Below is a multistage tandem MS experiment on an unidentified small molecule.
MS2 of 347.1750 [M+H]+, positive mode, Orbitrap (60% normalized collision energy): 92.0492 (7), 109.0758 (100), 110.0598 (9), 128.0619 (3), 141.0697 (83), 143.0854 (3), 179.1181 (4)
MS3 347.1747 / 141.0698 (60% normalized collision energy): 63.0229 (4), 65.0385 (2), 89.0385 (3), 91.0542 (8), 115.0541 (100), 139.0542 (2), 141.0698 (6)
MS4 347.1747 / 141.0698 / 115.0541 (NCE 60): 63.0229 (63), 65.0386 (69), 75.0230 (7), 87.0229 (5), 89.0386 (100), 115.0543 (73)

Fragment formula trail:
C22H23N2O2+, minus C11H14N2O2 gives C11H9+, minus C2H2 gives C9H7+
FORMULA	C22H22N2O2
SMILES	CC(C)C(=O)Nc1cccc(NC(=O)Cc2cccc3ccccc23)c1
